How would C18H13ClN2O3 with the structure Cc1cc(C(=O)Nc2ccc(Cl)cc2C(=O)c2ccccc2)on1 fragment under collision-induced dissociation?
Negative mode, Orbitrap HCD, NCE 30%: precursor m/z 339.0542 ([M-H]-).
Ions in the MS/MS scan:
254.0380 / 999, 41.0031 / 257, 228.0222 / 216, 339.0544 / 140, 144.0455 / 47, 145.0295 / 37, 230.0376 / 26
